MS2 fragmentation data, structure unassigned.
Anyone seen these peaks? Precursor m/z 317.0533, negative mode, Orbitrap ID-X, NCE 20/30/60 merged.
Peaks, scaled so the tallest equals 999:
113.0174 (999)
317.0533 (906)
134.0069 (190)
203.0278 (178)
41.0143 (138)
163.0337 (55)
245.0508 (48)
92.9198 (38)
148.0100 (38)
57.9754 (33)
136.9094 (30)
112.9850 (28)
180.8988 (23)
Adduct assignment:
[M-H]-
Exact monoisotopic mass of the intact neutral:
318.0609
Assign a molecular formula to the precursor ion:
C14H13N4OS2-
Fragment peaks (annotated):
203.0278 C10H7N2OS-; 163.0337 C8H7N2S-; 148.0100 C7H4N2S-; 134.0069 C7H4NS-; 113.0174 C4H5N2S-
Composition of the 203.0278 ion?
C10H7N2OS-
Which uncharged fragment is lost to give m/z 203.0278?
C4H6N2S
Neutral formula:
C14H14N4OS2
Unsaturation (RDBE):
10
Functional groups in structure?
amide; aniline nitrogen; benzene ring; thiazole
SMILES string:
Cc1csc(NC(=O)CN(C)c2nc3ccccc3s2)n1
